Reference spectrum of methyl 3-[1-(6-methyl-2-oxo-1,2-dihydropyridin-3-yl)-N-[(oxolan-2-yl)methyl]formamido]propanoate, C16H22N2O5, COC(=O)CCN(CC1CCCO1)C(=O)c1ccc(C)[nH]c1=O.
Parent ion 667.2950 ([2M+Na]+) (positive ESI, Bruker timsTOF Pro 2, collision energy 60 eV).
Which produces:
strong (>30%): 158.022 [C7H5NNaO2+] 210.111 [C9H17NNaO3+] 345.142 [C16H22N2NaO5+]
medium (5-30%): 136.041 [C7H6NO2+] 188.130
weak (<5%): 114.091 [C6H12NO+] 291.132 [C13H20N2NaO4+]
CCS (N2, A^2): 244.8
